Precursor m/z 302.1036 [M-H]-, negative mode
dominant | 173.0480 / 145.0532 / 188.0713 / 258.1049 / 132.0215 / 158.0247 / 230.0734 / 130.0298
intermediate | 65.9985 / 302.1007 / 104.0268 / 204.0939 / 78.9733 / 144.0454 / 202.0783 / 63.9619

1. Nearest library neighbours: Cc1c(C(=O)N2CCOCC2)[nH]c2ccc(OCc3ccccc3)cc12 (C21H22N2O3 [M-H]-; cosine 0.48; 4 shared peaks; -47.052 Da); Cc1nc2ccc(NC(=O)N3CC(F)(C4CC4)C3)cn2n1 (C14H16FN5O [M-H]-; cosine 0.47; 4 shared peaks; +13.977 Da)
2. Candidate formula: C16H17NO5
3. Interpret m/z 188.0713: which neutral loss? C5H6O3
4. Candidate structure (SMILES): CCOC(=O)c1c(O)cc(=O)n(-c2ccc(OC)cc2)c1C
5. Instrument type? Orbitrap ID-X, MSn scans merged into one pseudo-MS2
6. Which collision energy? NCE 20/30/40/60 merged
